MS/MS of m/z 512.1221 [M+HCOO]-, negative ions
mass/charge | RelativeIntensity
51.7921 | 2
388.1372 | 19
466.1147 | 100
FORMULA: C20H20F3N5O3S
FRAGMENTS: 466.1147 C20H19F3N5O3S-
SMILES: CN(c1cccc(CNc2nc(Nc3ccc(O)cc3)ncc2C(F)(F)F)c1)S(C)(=O)=O
INSTRUMENT: Orbitrap ID-X
COLLISION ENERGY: 15% (normalized)
